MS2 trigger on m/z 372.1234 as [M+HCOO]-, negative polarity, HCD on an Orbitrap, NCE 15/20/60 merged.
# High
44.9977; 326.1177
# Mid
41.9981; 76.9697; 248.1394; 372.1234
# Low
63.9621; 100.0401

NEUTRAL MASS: 327.1253
FORMULA: C14H21N3O4S
NEUTRAL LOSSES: CH2O2 (formic acid from the adduct) to 326.1177
DIAGNOSTIC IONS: 41.9981 = cyanate
GROUPS: aniline nitrogen, sulfonamide, urea, benzene ring
SMILES: CN(c1cccc(CNC(=O)NC2(C)COC2)c1)S(C)(=O)=O
